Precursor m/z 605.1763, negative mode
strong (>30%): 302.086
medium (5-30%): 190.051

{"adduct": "[2M-H]-", "neutral_mass": "303.0929", "formula": "C16H17NO3S", "fragments": "302.086 C16H16NO3S-, 190.051 C10H8NO3-", "smiles": "Cc1cc(C)c(C(=O)Nc2cccc(CCC(=O)O)c2)s1", "instrument": "Bruker timsTOF Pro 2", "collision_energy": "40 eV", "ccs": "232.6"}
